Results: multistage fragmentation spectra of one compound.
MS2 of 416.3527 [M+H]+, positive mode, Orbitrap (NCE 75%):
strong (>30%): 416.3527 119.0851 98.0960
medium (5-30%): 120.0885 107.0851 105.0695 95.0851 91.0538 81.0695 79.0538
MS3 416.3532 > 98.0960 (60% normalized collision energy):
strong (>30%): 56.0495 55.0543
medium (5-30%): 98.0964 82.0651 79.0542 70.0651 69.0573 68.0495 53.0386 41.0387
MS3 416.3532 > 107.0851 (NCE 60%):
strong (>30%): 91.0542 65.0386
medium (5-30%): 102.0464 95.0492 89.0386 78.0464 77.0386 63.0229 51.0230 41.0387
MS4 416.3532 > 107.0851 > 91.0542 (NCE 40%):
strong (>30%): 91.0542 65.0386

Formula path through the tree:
C27H46NO2+ -(C21H34O2)-> C6H12N+
C27H46NO2+ -(C19H35NO2)-> C8H11+ -(CH4)-> C7H7+
Q: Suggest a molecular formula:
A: C27H45NO2
Q: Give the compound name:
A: Hupehenine
Q: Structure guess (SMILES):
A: CC1CCC2C(C)C3CCC4C(CC5C4CC(O)C4CC(O)CCC45C)C3CN2C1
Q: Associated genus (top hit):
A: Fritillaria
